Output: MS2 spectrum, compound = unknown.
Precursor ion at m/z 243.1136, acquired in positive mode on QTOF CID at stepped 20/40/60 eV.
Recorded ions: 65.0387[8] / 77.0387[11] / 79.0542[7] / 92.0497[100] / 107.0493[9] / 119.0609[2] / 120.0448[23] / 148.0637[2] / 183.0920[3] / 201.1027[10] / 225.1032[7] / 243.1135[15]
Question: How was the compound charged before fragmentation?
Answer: [M+H-H2O]+
Question: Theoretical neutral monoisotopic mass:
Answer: 260.1161
Question: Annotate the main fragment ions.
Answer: 225.1032 C14H13N2O+, 201.1027 C12H13N2O+, 120.0448 C7H6NO+, 107.0493 C7H7O+, 92.0497 C6H6N+, 79.0542 C6H7+, 77.0387 C6H5+, 65.0387 C5H5+
Question: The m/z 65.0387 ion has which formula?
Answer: C5H5+
Question: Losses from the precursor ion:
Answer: H2O (water) to 225.1032
Question: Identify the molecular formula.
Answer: C14H16N2O3
Question: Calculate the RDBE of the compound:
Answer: 8
Question: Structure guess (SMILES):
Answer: Cc1ccnc(C(=O)NC2CC2C2CC2C(=O)O)c1
Question: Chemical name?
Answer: (1RS,1'RS&,2RS,2'RS&)-2'-(4-methylpyridine-2-amido)-[1,1'-bi(cyclopropane)]-2-carboxylic acid
